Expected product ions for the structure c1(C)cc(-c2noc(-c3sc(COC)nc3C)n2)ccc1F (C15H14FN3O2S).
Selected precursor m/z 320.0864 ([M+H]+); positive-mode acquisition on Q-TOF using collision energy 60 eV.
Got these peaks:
MZ	relative abundance
67.9719	4
68.9801	52
69.9876	70
95.9909	4
109.0452	8
111.0143	100
135.0485	3
139.0090	23
148.0573	3
176.0624	3
